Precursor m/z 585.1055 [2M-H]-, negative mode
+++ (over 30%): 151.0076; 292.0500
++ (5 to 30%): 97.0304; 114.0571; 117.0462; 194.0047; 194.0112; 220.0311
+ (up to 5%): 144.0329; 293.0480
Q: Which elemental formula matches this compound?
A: C13H12ClN3O3
Q: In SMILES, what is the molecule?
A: O=C(NC1CC(C(=O)O)C1)c1cnn2cccc(Cl)c12
Q: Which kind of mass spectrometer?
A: Bruker timsTOF Pro 2
Q: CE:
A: 60 eV
Q: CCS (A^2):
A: 220.4
